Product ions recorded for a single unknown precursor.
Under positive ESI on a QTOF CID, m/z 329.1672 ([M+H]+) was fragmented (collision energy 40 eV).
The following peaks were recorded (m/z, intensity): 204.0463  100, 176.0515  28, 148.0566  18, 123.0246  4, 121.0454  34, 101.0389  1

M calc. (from [M+H]+): 329.1672 - 1.0073 = 328.1599 Da
My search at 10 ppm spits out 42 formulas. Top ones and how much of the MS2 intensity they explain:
C16H22F2N2O3 +0.2 ppm, 100%
C12H21FN8S +1.6 ppm, 100%
C19H21FN2O2 +3.7 ppm, 100%
NOTE: C19H21FN2O2 and C16H22F2N2O3 tie on coverage -> reporting C19H21FN2O2 (+3.7 ppm, RDBE 10)
Going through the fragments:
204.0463 C11H7FNO2+, loss of C8H15N
176.0515 C10H7FNO+, loss of C9H15NO
148.0566 C9H7FN+, loss of C10H15NO2
Here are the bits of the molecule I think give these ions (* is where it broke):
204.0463 *C(=O)Cc1coc(-c2ccc(F)cc2)n1
176.0515 *Cc1coc(-c2ccc(F)cc2)n1
Record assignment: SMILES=CC1(C)CN(C(=O)Cc2coc(-c3ccc(F)cc3)n2)C1C1CC1; formula=C19H21FN2O2
